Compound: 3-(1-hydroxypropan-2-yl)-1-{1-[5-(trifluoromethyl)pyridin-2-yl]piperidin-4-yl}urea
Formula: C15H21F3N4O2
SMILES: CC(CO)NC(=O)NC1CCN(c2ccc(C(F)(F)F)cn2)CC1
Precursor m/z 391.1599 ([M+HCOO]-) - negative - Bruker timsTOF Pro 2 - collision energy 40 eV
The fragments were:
mzs = [345.1448, 270.0866, 244.1093, 161.0329, 100.0398];
intensities = [0.025, 0.046, 1.000, 0.606, 0.483];
label = ["", "C12H11F3N3O-", "C13H14N3O2-", "C6H4F3N2-", "C4H6NO2-"]
Ion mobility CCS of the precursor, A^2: 193.9
